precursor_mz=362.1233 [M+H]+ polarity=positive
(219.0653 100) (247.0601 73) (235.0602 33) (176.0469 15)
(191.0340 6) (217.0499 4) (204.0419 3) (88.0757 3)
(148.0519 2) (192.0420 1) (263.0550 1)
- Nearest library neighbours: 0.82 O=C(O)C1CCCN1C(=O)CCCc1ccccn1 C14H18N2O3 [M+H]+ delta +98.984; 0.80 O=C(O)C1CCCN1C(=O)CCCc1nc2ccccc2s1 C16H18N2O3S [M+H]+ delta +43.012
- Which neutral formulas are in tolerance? C18H19NO7 (-0.4 ppm), C14H16ClN9O (-1.7 ppm), C9H18F3N7O3S (+4.5 ppm); 45 CHNOPSFCl formulas within 5 ppm
- What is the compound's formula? C18H19NO7
- Determine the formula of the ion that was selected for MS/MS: C18H20NO7+
- Determine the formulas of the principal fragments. 247.0601 C13H11O5+, 235.0602 C12H11O5+, 219.0653 C12H11O4+
- What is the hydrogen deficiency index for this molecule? 10
- Proposed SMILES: COc1cc2c(C)c(CC(=O)N3CCOCC3)c(=O)oc2c(C=O)c1O
- MS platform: Orbitrap ID-X
- Which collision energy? 60% (normalized)
